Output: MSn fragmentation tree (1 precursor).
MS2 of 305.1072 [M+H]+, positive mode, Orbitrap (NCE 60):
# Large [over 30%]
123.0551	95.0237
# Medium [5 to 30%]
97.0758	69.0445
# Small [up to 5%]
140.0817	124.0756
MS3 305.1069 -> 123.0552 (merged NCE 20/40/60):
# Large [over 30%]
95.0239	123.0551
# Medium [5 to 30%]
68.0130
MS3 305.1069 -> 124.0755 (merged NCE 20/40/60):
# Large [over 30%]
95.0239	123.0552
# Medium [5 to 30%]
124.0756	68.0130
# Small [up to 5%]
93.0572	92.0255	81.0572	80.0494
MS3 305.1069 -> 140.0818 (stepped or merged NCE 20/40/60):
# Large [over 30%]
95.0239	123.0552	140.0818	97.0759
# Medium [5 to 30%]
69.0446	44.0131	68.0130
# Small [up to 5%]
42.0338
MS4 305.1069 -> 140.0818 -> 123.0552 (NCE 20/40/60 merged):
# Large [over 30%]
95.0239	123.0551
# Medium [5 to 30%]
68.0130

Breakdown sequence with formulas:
C14H17N4O2S+ -(C8H10N2OS)-> C6H7N2O+
C14H17N4O2S+ -(C7H7N3OS)-> C7H10NO+
C14H17N4O2S+ -(C8H7NOS)-> C6H10N3O+ -(H3N)-> C6H7N2O+
Elemental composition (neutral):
C14H16N4O2S
Structure, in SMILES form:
CCn1cc(C(=O)NC(=S)Nc2cccc(OC)c2)cn1
